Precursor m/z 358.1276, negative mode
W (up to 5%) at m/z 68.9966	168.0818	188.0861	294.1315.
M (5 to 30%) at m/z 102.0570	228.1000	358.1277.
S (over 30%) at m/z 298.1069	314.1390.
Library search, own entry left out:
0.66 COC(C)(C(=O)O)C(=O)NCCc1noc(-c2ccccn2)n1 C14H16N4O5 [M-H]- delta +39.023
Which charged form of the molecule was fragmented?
[M-H]-
What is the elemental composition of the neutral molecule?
C17H20F3NO4
Q: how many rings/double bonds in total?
7
Structure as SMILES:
COC(C)(C(=O)O)C(=O)NC1CCCC1c1ccccc1C(F)(F)F
MS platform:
Bruker timsTOF Pro 2
Collision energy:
20 eV
CCS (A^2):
177.0
